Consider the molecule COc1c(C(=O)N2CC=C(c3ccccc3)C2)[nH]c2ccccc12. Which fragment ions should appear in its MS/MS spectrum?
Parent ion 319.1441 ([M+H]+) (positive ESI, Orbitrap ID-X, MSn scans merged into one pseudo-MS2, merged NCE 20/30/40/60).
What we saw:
# major (>30%)
91.054, 146.060, 174.055
# moderate (5-30%)
65.039, 89.038, 95.049, 104.026, 117.057, 118.065, 129.070, 149.047, 319.143
